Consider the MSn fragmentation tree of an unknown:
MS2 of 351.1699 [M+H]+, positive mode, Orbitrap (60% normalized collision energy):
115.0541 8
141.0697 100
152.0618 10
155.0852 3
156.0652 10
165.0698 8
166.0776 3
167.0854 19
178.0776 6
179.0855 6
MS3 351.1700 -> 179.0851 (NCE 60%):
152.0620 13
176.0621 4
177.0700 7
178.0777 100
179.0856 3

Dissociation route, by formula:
C21H23N2O3+ -(C7H12N2O3)-> C14H11+
From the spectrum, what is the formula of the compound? C21H22N2O3. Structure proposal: c1(COC2CN(C(=O)c3cc(C(C)C)on3)C2)cccc2ccccc12.
